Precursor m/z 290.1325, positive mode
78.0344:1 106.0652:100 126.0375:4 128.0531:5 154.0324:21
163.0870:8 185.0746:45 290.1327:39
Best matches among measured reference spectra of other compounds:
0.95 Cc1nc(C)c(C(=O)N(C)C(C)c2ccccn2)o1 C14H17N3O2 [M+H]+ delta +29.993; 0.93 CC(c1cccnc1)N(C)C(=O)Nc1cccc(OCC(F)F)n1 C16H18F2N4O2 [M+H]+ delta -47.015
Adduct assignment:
[M+H]+
Mass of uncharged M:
289.1249
Candidate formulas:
C10H22F2NO4P (-0.8 ppm), C15H19N3OS (+1.2 ppm), C10H19F4N3S (+5.7 ppm), C7H18ClF2N7O (+7.9 ppm), C17H17F2NO (-9.0 ppm); 26 CHNOPSFCl formulas within 10 ppm
Molecular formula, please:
C15H19N3OS
What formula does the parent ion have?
C15H20N3OS+
Annotation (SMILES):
CC(C)c1ncc(C(=O)N(C)C(C)c2ccccn2)s1
Instrument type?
Bruker timsTOF Pro 2
CE:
20 eV
Collision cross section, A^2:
170.9
